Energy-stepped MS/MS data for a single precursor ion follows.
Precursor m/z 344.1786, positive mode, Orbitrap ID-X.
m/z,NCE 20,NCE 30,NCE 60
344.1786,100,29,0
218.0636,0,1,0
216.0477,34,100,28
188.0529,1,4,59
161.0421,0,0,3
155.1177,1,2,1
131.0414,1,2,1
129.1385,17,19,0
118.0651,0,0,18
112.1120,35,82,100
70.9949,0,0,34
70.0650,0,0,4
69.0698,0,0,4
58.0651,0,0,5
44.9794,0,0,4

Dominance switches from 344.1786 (C19H26N3OS+) to 112.1120 (C7H14N+) across the collision energy range.
{"adduct": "[M+H]+", "fragments": "216.0477 C12H10NOS+; 188.0529 C11H10NS+; 129.1385 C7H17N2+; 112.1120 C7H14N+", "formula": "C19H25N3OS", "smiles": "c1(C)ccc(-c2nc(CC(=O)NCC3CCN(C)CC3)cs2)cc1"}
